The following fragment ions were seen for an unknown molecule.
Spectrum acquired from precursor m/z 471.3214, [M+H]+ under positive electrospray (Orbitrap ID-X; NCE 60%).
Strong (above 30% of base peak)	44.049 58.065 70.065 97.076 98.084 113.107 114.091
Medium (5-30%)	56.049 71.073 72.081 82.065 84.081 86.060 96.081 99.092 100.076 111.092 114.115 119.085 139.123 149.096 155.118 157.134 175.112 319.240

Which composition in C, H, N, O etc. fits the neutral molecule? C28H42N2O4
Molecular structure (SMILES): Cc1cc(C)c(OCC(O)CN2CCN(CC(O)COc3c(C)cc(C)cc3C)CC2)c(C)c1
